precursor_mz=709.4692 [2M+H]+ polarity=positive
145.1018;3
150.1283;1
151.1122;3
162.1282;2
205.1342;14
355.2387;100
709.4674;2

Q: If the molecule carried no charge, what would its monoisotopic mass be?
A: 354.2307
Q: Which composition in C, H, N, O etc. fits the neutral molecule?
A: C22H30N2O2
Q: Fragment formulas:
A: 355.2387 C22H31N2O2+, 205.1342 C12H17N2O+, 145.1018 C11H13+
Q: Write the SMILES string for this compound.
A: O=C(NCCC1Cc2ccccc2C1)NC12CC3CC(CC(O)(C3)C1)C2
Q: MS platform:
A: Bruker timsTOF Pro 2
Q: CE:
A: 20/40/60 eV combined
Q: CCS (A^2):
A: 271.3
